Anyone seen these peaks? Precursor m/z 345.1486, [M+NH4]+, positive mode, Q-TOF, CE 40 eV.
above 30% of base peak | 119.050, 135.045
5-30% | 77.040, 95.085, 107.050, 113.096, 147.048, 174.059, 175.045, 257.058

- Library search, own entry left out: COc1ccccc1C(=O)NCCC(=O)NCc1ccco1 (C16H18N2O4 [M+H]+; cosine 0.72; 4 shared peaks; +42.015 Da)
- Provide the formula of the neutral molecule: C15H21NO5S
- Structure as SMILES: O=C(O)c1cccc(CNS(=O)(=O)CCC2CCOCC2)c1
